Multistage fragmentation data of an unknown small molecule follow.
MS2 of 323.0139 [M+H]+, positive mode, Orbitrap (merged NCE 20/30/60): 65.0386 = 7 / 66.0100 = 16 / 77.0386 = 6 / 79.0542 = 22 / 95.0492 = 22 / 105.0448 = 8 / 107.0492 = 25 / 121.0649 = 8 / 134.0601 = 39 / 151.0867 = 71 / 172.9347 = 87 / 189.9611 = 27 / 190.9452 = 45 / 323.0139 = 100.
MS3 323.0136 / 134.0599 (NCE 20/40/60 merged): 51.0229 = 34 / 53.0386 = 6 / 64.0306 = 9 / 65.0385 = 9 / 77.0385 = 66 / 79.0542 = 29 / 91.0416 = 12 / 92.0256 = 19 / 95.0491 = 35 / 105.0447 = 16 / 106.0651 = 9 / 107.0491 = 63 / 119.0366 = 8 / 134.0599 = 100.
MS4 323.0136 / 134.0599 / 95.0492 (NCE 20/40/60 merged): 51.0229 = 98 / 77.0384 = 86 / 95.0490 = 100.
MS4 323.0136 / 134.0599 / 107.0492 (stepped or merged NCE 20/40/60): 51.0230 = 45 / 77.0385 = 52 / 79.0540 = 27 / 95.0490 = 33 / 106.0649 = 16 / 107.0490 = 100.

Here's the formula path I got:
C12H12BrN4O2+, minus C4H4BrN3O gives C8H8NO+, minus C2HN gives C6H7O+
C12H12BrN4O2+, minus C4H4BrN3O gives C8H8NO+, minus CHN gives C7H7O+
1. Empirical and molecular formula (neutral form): C12H11BrN4O2
2. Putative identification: 4-bromo-N'-(2-methoxybenzylidene)-1H-pyrazole-5-carbohydrazide
3. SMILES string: COc1ccccc1C=NNC(=O)c1[nH]ncc1Br
